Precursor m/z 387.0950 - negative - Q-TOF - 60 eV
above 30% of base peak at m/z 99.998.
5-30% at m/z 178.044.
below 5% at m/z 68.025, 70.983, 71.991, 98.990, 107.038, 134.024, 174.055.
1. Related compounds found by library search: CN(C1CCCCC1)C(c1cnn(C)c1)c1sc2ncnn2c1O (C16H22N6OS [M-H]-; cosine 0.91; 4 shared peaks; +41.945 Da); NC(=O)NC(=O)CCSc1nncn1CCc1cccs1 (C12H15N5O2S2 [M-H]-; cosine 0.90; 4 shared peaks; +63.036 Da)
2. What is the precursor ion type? [M-H]-
3. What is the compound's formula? C18H20N4O2S2
4. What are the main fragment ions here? 178.044 C8H8N3S-, 99.998 C2H2N3S-
5. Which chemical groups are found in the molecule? amide; methoxy; thioether; benzene ring; thiophene
6. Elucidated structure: COc1ccccc1NC(=O)C(C)Sc1nncn1CCc1cccs1
